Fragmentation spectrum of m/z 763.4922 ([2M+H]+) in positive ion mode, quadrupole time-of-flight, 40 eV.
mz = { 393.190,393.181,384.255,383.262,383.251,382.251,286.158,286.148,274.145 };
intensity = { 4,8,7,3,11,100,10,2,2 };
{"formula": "C23H31N3O2", "precursor_ion": "C46H63N6O4+", "rdbe": "10", "groups": "amide; pyridine", "name": "1-(5-{1-azaspiro[3.5]nonane-1-carbonyl}pyridine-3-carbonyl)-1-azaspiro[3.5]nonane", "smiles": "O=C(c1cncc(C(=O)N2CCC23CCCCC3)c1)N1CCC12CCCCC2"}
